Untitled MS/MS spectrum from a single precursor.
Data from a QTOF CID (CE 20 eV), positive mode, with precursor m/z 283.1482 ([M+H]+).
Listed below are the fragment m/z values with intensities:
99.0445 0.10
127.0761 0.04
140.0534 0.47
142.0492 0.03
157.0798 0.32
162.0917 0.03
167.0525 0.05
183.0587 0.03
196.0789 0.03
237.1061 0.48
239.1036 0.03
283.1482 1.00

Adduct [M+H]+ -> M = 283.1482 - 1.0073 = 282.1409 Da
Searched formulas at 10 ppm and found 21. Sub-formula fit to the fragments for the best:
C11H23FN2O3S -1.5 ppm, 59%
C14H22N2O2S +2.6 ppm, 96%
C12H24FO4P +4.6 ppm, 61%
C9H23ClN6S +5.6 ppm, 54%
C7H19FN8OS +8.0 ppm, 90%
Highest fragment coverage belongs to C14H22N2O2S, which deviates by +2.6 ppm and has RDBE 5.
Formulas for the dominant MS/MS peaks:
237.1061 C12H17N2OS+, loss of ethanol (C2H6O)
157.0798 C7H13N2S+, loss of C7H10O2
140.0534 C7H10NS+, loss of C7H13NO2
127.0761 C7H11O2+, loss of C7H12N2S
99.0445 C5H7O2+, loss of C9H16N2S
Product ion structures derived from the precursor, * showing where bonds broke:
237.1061 *C1CC(C(=O)NCCc2sc(C)nc2C)C1
157.0798 *NCCc1sc(C)nc1C
140.0534 *CCc1sc(C)nc1C
127.0761 *C(=O)C1CC(OCC)C1
The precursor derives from N-[2-(2,4-dimethyl-1,3-thiazol-5-yl)ethyl]-3-ethoxycyclobutane-1-carboxamide (C14H22N2O2S), SMILES CCOC1CC(C(=O)NCCc2sc(C)nc2C)C1.
